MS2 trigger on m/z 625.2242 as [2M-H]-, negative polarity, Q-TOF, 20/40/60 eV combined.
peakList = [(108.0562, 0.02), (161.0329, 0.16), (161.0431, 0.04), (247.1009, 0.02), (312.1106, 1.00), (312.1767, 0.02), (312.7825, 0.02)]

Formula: C13H14F3N5O
Smiles: FC(F)(F)c1ccc(NCC2CCOC2c2ncn[nH]2)nc1
Name: N-{[(2S,3S)-2-(1H-1,2,4-triazol-5-yl)oxolan-3-yl]methyl}-5-(trifluoromethyl)pyridin-2-amine
